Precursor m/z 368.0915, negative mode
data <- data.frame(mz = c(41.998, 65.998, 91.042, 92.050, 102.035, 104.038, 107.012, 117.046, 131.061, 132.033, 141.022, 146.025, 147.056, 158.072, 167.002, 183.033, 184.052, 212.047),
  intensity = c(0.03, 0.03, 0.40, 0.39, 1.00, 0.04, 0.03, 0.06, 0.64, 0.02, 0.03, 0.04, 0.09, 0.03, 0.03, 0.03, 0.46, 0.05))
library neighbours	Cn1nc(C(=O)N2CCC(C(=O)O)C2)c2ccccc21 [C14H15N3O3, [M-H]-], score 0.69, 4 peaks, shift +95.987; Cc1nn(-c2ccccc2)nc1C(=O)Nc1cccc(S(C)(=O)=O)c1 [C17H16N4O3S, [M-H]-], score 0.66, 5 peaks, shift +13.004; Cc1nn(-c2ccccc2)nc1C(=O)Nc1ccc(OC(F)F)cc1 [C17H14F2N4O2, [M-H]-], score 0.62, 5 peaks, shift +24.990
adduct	[M-H]-
candidate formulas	C10H17ClF5N5O2 (-0.9 ppm), C18H16ClN5O2 (-1.3 ppm), C15H16F5NO4 (-3.2 ppm), C19H19N3OS2 (+4.9 ppm); 59 CHNOPSFCl formulas within 5 ppm
formula	C18H16ClN5O2
precursor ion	C18H15ClN5O2-
fragments	184.052 C10H6N3O-, 147.056 C8H7N2O-, 131.061 C8H7N2-, 117.046 C7H5N2-, 104.038 C6H4N2-, 102.035 C7H4N-, 92.050 C6H6N-, 91.042 C6H5N-
diagnostic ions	41.998 = cyanate
groups	amide; benzene ring; aryl chloride
smiles	CC(=O)Nc1cc(NC(=O)Cc2cnn(-c3ccccc3)n2)ccc1Cl
instrument	Orbitrap ID-X
collision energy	NCE 60
